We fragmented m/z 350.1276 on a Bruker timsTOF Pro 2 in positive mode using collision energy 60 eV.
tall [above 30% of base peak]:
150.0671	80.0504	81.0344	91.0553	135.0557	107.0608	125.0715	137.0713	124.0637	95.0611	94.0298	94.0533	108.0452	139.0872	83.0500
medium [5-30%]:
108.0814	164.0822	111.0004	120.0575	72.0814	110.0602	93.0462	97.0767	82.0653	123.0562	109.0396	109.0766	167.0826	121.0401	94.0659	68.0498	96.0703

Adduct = [M+H]+
Formula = C17H20ClN3O3
Name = 2-[(3aS,6aS)-5-[2-(2-chlorophenoxy)ethyl]-hexahydro-1H-furo[3,4-c]pyrrol-3a-yl]-5-methyl-1,3,4-oxadiazole
Smiles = o1c(C)nnc1C12COCC1CN(CCOc1ccccc1Cl)C2
